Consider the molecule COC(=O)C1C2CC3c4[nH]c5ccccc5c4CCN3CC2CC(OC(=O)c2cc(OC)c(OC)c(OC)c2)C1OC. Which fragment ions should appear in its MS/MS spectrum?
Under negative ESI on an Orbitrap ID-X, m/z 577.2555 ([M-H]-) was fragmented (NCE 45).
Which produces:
+++ >30%: m/z 137.024 153.055 181.014 211.061
++ 5-30%: m/z 109.029 123.008 129.010 155.035 183.092 221.108 301.135 547.209
